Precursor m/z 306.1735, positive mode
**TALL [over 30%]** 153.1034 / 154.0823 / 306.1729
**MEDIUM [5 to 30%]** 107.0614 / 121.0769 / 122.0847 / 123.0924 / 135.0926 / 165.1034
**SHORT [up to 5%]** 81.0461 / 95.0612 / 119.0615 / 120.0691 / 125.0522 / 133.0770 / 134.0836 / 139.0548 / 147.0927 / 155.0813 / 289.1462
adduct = [M+H]+
neutral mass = 305.1652
formula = C15H20FN5O
groups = imidazole, pyrimidine, aryl fluoride
name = 6-ethyl-5-fluoro-N-{[(2R,3S)-2-(1-methyl-1H-imidazol-2-yl)oxolan-3-yl]methyl}pyrimidin-4-amine
smiles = CCc1ncnc(NCC2CCOC2c2nccn2C)c1F
instrument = Bruker timsTOF Pro 2
collision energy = 20/40/60 eV combined
ccs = 169.4
